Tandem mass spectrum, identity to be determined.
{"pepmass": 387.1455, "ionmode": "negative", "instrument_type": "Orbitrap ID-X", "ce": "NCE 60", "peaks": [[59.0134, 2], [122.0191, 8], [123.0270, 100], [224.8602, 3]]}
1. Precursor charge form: [M-H]-
2. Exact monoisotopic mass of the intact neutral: 388.1531
3. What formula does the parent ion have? C22H27O2S2-
4. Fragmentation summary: 123.0270 C7H7S-, 122.0191 C7H6S-
5. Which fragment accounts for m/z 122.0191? C7H6S-
6. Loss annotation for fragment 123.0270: C15H20O2S
7. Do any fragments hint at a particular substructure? 59.0134 = acetate or sugar cross-ring ion
8. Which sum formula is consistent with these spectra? C22H28O2S2
9. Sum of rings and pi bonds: 9
10. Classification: Lipids and lipid-like molecules > Fatty Acyls > Fatty acids and conjugates
11. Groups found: carboxylic acid; thioether; benzene ring
12. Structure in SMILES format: c1cccc(CSCCC(CCCCC(=O)O)SCc2ccccc2)c1
